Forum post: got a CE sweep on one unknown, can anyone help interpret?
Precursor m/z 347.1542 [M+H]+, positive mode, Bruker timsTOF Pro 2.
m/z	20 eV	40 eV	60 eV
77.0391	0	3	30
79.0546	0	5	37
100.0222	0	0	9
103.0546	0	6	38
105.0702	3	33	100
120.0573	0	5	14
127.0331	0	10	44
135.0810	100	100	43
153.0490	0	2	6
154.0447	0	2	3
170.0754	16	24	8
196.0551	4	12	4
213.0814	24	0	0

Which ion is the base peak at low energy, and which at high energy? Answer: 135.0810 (C9H11O+) and 105.0702 (C8H9+), respectively.
1. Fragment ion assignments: 213.0814 C8H13N4OS+; 196.0551 C8H10N3OS+; 170.0754 C7H12N3S+; 135.0810 C9H11O+; 127.0331 C5H7N2S+; 105.0702 C8H9+; 103.0546 C8H7+; 79.0546 C6H7+
2. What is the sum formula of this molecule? C17H22N4O2S
3. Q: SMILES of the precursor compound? COc1ccccc1C(C)NC(=O)N1CCN(c2nccs2)CC1
